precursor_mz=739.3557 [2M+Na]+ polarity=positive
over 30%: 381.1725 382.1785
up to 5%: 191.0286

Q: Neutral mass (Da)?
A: 358.1827
Q: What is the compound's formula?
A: C19H26N4OS
Q: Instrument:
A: Bruker timsTOF Pro 2
Q: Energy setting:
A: 60 eV
Q: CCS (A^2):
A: 277.1
